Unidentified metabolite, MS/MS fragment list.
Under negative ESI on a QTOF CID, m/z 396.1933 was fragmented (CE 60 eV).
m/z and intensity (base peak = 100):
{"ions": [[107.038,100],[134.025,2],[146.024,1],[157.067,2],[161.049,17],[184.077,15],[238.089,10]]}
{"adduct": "[M-H]-", "neutral_mass": "397.2002", "fragments": "238.089 C15H12NO2-; 184.077 C12H10NO-; 161.049 C9H7NO2-; 107.038 C6H5NO-", "formula": "C22H27N3O4", "smiles": "CC(C(=O)Nc1ccc(Oc2ccccc2)cc1)N(C)CC(=O)N1CCOCC1", "name": "2-{methyl[2-(morpholin-4-yl)-2-oxoethyl]amino}-N-(4-phenoxyphenyl)propanamide"}
